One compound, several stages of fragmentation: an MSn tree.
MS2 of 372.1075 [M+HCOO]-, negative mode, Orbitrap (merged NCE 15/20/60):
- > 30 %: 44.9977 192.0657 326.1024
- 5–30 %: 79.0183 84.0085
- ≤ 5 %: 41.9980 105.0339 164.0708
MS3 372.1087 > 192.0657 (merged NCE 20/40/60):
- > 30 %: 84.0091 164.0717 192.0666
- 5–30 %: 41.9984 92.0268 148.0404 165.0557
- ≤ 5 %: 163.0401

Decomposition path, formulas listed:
C19H18NO7- -(C9H8O4)-> C10H10NO3-
{"formula": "C18H17NO5", "smiles": "COc1cccc(C(=O)NCC(O)c2ccc(-c3ccco3)o2)c1"}
